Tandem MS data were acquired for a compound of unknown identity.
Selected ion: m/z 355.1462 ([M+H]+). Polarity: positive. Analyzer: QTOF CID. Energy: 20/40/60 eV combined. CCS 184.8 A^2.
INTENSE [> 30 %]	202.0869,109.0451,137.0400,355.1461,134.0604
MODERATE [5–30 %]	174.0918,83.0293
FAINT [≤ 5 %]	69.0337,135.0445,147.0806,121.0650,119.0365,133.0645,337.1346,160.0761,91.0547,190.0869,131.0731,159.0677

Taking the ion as [M+H]+, the neutral mass is 355.1462 - 1.0073 = 354.1389 Da.
Note: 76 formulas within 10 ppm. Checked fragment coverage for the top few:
C17H20F2N2O4 -0.5 ppm, 100%
C13H19FN8OS +0.8 ppm, 100%
C20H19FN2O3 +2.7 ppm, 100%
C10H17F3N8O3 +3.8 ppm, 100%
Fragments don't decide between C20H19FN2O3 and C17H20F2N2O4 here. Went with C20H19FN2O3 (+2.7 ppm, RDBE 12).
Fragment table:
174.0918 C11H12NO+, loss of C9H8FNO2
137.0400 C8H6FO+, loss of C12H14N2O2
134.0604 C8H8NO+, loss of C12H12FNO2
109.0451 C7H6F+, loss of C13H14N2O3; fluorobenzyl
Observed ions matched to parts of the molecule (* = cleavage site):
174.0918 *CCc1coc(-c2ccc(*)cc2)n1
137.0400 *C(=O)c1cccc(F)c1C
134.0604 *NC(=O)c1cccc(*)c1C
109.0451 *c1cccc(F)c1C
Structure: COc1ccc(-c2nc(CCNC(=O)c3cccc(F)c3C)co2)cc1 (C20H19FN2O3).
